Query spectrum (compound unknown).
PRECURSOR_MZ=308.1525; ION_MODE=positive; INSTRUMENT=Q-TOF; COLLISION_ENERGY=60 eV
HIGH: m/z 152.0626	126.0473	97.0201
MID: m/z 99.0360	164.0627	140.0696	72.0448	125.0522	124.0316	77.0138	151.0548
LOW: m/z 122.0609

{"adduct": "[M+H]+", "precursor_ion": "C14H19FN5O2+", "formula": "C14H18FN5O2", "groups": "amide; lactam; aniline nitrogen; pyrimidine; aryl fluoride", "smiles": "CN(C)C(=O)C1CC(=O)N(C2CN(c3ncc(F)cn3)C2)C1"}
